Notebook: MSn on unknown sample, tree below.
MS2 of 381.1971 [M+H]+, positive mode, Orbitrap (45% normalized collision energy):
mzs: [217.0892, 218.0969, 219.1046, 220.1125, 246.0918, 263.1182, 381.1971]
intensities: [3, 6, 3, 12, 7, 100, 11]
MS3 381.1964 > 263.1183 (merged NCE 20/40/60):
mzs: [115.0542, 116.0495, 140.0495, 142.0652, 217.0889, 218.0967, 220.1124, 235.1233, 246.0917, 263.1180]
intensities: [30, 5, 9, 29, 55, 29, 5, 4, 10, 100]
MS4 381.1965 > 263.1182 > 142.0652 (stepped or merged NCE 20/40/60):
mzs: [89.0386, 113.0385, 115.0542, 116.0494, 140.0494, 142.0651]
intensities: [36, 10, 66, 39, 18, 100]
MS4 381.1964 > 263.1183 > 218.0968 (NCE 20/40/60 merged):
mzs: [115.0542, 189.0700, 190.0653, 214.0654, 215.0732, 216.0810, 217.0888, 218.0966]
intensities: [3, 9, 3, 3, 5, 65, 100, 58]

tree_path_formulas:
C26H25N2O+ -(C9H10)-> C17H15N2O+ -(C7H7NO)-> C10H8N+
C26H25N2O+ -(C9H10)-> C17H15N2O+ -(CH3NO)-> C16H12N+
Question: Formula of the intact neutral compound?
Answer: C26H24N2O
Question: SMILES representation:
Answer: CCC(NC(=O)c1c(C)c(-c2ccccc2)nc2ccccc12)c1ccccc1
